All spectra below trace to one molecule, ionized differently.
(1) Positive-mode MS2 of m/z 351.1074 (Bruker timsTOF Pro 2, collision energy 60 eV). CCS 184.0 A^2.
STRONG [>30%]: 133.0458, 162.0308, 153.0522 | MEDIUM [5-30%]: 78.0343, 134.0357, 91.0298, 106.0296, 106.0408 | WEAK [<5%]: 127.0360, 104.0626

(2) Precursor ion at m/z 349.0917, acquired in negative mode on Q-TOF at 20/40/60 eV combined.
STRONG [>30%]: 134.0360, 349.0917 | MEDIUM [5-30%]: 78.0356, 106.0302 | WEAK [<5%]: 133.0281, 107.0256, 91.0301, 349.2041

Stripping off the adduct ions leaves 350.1001 from 351.1074 as [M+H]+; 350.0990 from 349.0917 as [M-H]-.
formula	C16H13F3N4O2
fragments	from the [M+H]+ precursor, 162.0308 C7H4N3O2+
smiles	c1ccc(C(C)NC(=O)c2cccn3c(=O)[nH]nc23)cc1C(F)(F)F
